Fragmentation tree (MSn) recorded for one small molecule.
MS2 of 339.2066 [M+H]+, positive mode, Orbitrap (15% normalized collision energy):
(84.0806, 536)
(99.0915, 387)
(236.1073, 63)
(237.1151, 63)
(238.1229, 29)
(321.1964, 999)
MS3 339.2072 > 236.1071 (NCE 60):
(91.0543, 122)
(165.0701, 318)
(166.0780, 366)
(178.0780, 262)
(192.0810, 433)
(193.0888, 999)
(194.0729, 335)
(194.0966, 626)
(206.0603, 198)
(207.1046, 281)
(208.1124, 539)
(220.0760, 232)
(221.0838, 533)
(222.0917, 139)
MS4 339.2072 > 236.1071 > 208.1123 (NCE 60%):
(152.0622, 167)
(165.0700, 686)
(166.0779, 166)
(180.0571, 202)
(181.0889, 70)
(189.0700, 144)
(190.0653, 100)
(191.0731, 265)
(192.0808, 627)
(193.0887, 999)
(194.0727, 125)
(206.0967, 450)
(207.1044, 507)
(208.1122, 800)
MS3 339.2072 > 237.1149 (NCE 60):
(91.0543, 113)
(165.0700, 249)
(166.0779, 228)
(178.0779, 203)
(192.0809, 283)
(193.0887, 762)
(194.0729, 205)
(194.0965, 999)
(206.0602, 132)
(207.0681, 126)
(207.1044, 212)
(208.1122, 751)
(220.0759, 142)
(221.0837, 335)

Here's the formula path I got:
C21H27N2O2+ -(C5H13NO)-> C16H14NO+ -(CO)-> C15H14N+
C21H27N2O2+ -(C5H12NO)-> C16H15NO+
1. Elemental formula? C21H26N2O2
2. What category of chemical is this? Benzene and substituted derivatives / Diphenylmethanes
3. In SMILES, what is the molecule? Cc1cccc(C(O)(C(=O)NN2CCCCC2)c2cccc(C)c2)c1
4. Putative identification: 2-hydroxy-2,2-bis(3-methylphenyl)-N-(1-piperidinyl)acetamide
